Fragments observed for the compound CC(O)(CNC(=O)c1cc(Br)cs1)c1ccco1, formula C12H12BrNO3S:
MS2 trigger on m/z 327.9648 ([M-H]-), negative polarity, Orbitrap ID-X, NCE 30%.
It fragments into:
mz,intensity,formula
41.9980,999,CNO-
78.9183,45,Br-
84.0447,36,C4H6NO-
98.0240,141,C4H4NO2-
160.9056,906,C4H2BrS-
166.0500,366,C8H8NO3-
259.9375,58,C8H7BrNO2S-
327.9639,33,C12H11BrNO3S-
